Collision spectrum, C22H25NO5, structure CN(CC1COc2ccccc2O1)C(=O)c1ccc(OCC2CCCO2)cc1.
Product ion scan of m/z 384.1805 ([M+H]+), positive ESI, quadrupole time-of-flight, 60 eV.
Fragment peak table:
65.0384/4 C5H5+, 67.0542/3 C5H7+, 85.0646/11 C5H9O+, 91.0539/2 C7H7+, 93.0334/25 C6H5O+, 121.0286/100 C7H5O2+, 147.0439/3 C9H7O2+
CCS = 197.0
